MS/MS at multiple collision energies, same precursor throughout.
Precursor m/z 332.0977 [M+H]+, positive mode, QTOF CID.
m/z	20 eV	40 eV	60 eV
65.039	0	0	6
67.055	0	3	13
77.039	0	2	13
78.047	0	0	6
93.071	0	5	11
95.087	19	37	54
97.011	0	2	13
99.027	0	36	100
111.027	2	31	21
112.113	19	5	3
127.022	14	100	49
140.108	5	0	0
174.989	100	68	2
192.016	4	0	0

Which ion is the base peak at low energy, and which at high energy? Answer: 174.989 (C6H7O2S2+) and 99.027 (C5H7S+), respectively.
- Can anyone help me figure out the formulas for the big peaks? 174.989 C6H7O2S2+, 112.113 C7H14N+, 111.027 C6H7S+, 99.027 C5H7S+, 97.011 C5H5S+, 95.087 C7H11+, 93.071 C7H9+, 77.039 C6H5+
- Neutral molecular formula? C14H21NO4S2
- Output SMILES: Cc1cc(S(=O)(=O)NCC2CCC(C(=O)O)CC2)sc1C
- Which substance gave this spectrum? (1r,4r)-4-[(4,5-dimethylthiophene-2-sulfonamido)methyl]cyclohexane-1-carboxylic acid
